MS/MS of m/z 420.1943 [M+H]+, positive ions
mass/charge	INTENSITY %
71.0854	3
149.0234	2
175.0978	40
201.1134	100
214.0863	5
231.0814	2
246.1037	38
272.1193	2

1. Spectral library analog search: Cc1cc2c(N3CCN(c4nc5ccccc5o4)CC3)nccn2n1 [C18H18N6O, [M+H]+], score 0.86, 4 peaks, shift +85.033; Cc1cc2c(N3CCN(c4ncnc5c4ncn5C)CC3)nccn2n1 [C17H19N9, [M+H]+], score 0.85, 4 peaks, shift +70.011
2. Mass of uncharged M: 419.1870
3. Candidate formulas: C22H22FN7O (+0.1 ppm), C18H27F2N3O6 (+0.6 ppm), C14H26FN9O3S (+1.6 ppm), C19H28F3N3O2S (+3.8 ppm), C21H27ClFN5O (-4.3 ppm); 63 CHNOPSFCl formulas within 5 ppm
4. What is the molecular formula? C22H22FN7O
5. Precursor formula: C22H23FN7O+
6. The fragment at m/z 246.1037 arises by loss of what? C9H10N4
7. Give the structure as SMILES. COc1ccc(-c2ncnc(N3CCN(c4nccn5nc(C)cc45)CC3)c2F)cc1
8. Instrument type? Orbitrap ID-X
9. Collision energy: NCE 45
